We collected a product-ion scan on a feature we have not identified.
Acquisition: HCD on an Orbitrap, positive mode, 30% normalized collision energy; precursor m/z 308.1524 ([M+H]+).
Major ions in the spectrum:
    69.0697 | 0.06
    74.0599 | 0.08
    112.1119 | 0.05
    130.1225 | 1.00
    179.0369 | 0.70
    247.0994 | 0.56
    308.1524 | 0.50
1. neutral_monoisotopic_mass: 307.1451
2. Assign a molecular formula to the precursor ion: C16H23ClN3O+
3. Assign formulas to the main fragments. 247.0994 C14H16ClN2+, 179.0369 C9H8ClN2+, 130.1225 C7H16NO+, 112.1119 C7H14N+, 74.0599 C3H8NO+, 69.0697 C5H9+
4. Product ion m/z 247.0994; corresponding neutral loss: C2H7NO
5. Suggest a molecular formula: C16H22ClN3O
6. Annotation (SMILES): CC(CCCNCCO)Nc1ccnc2cc(Cl)ccc12
7. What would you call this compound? Cletoquine
